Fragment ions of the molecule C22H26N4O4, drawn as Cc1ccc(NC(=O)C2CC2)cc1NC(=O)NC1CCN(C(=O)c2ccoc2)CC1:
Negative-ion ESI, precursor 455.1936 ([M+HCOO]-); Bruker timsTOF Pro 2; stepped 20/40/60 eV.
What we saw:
[121.0764, 13] C7H9N2-
[189.1033, 100] C11H13N2O-
[409.1899, 55] C22H25N4O4-
Ion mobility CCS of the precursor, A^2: 219.9
